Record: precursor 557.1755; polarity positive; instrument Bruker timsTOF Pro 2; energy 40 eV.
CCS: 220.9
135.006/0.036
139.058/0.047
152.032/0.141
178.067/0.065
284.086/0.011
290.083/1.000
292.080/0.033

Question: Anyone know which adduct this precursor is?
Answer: [2M+Na]+
Question: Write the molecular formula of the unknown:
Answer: C13H17NO3S
Question: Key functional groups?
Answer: carboxylic acid, amide, thiophene
Question: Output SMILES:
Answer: s1c(C)cc(C(C)NC(=O)C2CC2C(=O)O)c1C
Question: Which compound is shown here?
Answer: 2-{[1-(2,5-dimethylthiophen-3-yl)ethyl]carbamoyl}cyclopropane-1-carboxylic acid
